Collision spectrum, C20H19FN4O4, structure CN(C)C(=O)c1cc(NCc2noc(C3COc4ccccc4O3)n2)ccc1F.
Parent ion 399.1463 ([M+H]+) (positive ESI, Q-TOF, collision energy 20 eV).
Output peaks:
>30%: 195.094 [C10H12FN2O+] / 399.147 [C20H20FN4O4+]. 5-30%: 326.094 [C17H13FN3O3+] / 354.090 [C18H13FN3O4+]. <5%: 327.093.
Ion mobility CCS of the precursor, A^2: 181.6
